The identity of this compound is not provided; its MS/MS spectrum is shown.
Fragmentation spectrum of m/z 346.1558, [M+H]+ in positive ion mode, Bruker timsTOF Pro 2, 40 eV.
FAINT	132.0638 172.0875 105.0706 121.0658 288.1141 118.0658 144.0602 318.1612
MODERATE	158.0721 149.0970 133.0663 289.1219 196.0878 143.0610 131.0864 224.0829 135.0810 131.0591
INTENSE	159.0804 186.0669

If [M+H]+ is correct, the neutral compound is 346.1558 - 1.0073 = 345.1485 Da.
Taking C21H19N3O2 from the 59 candidates at 10 ppm (+2.3 ppm error, RDBE 14).
Breaking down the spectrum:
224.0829 C13H10N3O+, loss of C8H10O
196.0878 C12H10N3+, loss of C9H10O2
159.0804 C11H11O+, loss of C10H9N3O
158.0721 C9H8N3+, loss of C12H12O2
143.0610 C9H7N2+, loss of C12H13NO2
133.0663 C9H9O+, loss of C12H11N3O
131.0864 C10H11+, loss of C11H9N3O2
Interpreted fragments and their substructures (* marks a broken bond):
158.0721 *Nc1ccn(-c2ccccc2)n1
143.0610 *c1ccn(-c2ccccc2)n1
Best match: CCc1ccc2c(CNc3ccn(-c4ccccc4)n3)cc(=O)oc2c1 [C21H19N3O2]
